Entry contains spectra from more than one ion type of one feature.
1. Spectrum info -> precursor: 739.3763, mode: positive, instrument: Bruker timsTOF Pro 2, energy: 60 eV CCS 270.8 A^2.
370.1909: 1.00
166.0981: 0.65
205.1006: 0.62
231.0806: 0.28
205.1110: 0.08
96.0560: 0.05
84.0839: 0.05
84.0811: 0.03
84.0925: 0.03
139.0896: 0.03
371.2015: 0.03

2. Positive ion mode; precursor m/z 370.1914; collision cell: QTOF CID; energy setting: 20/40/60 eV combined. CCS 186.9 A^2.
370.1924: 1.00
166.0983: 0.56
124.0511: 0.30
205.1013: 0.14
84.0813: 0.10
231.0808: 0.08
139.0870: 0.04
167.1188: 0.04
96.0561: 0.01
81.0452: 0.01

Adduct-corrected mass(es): 369.1845 from 739.3763 as [2M+H]+, 369.1841 from 370.1914 as [M+H]+.
Based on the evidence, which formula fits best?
C16H27N5O3S
Major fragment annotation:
from the [M+H]+ precursor, 231.0808 C9H15N2O3S+; 166.0983 C8H12N3O+; 139.0870 C7H11N2O+; 124.0511 C5H6N3O+; 84.0813 C5H10N+
Canonical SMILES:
CC(C)c1nn(C)cc1NC(=O)N1CCCC(N2CCCS2(=O)=O)C1
